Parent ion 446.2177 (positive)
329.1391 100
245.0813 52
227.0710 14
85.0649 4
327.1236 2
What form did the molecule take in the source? [M+NH4]+
Formula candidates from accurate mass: C15H30FN4O7P (+0.6 ppm), C24H28O7 (+0.9 ppm), C19H38Cl2N2S2 (-3.4 ppm), C20H27F3N4OS (-4.4 ppm), C22H25FN4O4 (-4.9 ppm); 77 CHNOPSFCl formulas within 5 ppm
What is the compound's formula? C24H28O7
Fragmentation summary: 329.1391 C19H21O5+; 245.0813 C14H13O4+; 227.0710 C14H11O3+; 85.0649 C5H9O+
Compound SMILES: CC(C)=CC(=O)OC1c2c(ccc3ccc(=O)oc23)OC(C)(C)C1OC(=O)CC(C)C
What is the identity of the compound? [8,8-dimethyl-10-(3-methylbut-2-enoyloxy)-2-oxo-9,10-dihydropyrano[2,3-f]chromen-9-yl] 3-methylbutanoate
Which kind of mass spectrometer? Orbitrap ID-X
Which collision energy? NCE 20
